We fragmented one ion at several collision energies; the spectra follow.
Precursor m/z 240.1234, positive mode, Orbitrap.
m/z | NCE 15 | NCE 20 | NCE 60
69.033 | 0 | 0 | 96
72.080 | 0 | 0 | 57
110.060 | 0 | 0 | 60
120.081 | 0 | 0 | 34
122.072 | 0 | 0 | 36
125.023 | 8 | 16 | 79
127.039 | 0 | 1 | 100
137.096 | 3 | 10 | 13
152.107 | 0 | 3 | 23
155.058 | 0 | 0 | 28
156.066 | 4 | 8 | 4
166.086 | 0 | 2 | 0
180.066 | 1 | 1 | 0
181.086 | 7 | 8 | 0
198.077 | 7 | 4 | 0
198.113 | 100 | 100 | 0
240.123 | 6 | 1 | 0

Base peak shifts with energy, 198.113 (C10H16NO3+) first, then 127.039 (C6H7O3+) at the top of the ramp.
PRECURSOR_TYPE:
[M+H]+
Which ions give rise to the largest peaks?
198.113 C10H16NO3+; 155.058 C7H9NO3+; 152.107 C9H14NO+; 137.096 C9H13O+; 127.039 C6H7O3+; 125.023 C6H5O3+; 122.072 C8H10O+; 120.081 C8H10N+
Formula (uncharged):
C12H17NO4
Identify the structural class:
Pyrans / Pyranones and derivatives
State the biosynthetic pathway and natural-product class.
Polyketides; Cyclic polyketides; 2-pyrone derivatives
Elucidated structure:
COc1cc(C(NC(C)=O)C(C)C)oc(=O)c1
Give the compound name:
Campyrone C
